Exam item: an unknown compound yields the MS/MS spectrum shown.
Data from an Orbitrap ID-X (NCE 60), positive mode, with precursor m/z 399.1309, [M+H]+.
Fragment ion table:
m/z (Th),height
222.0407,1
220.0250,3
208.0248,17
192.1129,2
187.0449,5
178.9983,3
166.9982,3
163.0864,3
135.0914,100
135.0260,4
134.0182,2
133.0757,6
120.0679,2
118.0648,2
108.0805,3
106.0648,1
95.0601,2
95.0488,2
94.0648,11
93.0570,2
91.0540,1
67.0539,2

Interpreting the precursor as [M+H]+ gives M = 399.1309 - 1.0073, i.e. 398.1236 Da.
5 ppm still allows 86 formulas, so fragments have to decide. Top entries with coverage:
C14H21F3N4O4S +0.2 ppm, 100%
C20H22N4OS2 +0.3 ppm, 100%
C16H19FN4O7 -0.4 ppm, 94%
C12H24ClN6O5P +0.5 ppm, 95%
C10H20F2N10OS2 +1.3 ppm, 97%
Tied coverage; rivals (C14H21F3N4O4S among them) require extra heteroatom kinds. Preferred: C20H22N4OS2, +0.3 ppm, RDBE 12.
Peak-by-peak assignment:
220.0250 C11H10NS2+, loss of C9H13N3O
208.0248 C10H10NS2+, loss of C10H13N3O
187.0449 C11H9NS+, loss of C9H14N3OS
163.0864 C9H11N2O+, loss of C11H12N2S2
135.0914 C8H11N2+, loss of C12H12N2OS2
133.0757 C8H9N2+, loss of C12H14N2OS2
108.0805 C7H10N+, loss of C13H13N3OS2
94.0648 C6H8N+, loss of C14H15N3OS2
Give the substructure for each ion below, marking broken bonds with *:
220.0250 *CCc1sc(-c2csc(C)n2)cc1C*
163.0864 *C(=O)C1CCc2cnn(C)c2C1
135.0914 *C1CCc2cnn(C)c2C1
133.0757 *C1CCc2cnn(C)c2C1
Assigned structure Cc1nc(-c2cc3c(s2)CCN(C(=O)C2CCc4cnn(C)c4C2)C3)cs1; molecular formula C20H22N4OS2.
